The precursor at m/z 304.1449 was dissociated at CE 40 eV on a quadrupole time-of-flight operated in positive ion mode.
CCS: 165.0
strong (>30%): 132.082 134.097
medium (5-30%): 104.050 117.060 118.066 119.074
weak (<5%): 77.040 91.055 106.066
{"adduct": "[M+H]+", "candidate_formulas": "C19H17N3O (+1.5 ppm), C11H21N5O3S (+3.7 ppm), C10H23ClFN3O4 (+5.0 ppm), C9H23FN3O5P (+5.6 ppm), C13H19F2N3O3 (-6.0 ppm); 29 CHNOPSFCl formulas within 10 ppm", "formula": "C19H17N3O", "diagnostic_ions": "77.040 = phenyl", "smiles": "CN(CCn1cc(C#N)c(=O)c2ccccc21)c1ccccc1", "name": "1-{2-[methyl(phenyl)amino]ethyl}-4-oxo-1,4-dihydroquinoline-3-carbonitrile"}
